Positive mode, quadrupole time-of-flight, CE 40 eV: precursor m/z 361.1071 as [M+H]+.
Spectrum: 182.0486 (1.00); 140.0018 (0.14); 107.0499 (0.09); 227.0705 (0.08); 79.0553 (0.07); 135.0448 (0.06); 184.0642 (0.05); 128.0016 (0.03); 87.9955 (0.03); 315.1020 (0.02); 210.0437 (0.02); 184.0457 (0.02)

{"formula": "C17H17ClN4O3", "fragments": "182.0486 C8H9ClN3+; 140.0018 C5H3ClN3+; 107.0499 C7H7O+", "smiles": "O=C(NC(C(=O)O)c1ccccc1)c1nc(N2CCCC2)ncc1Cl"}
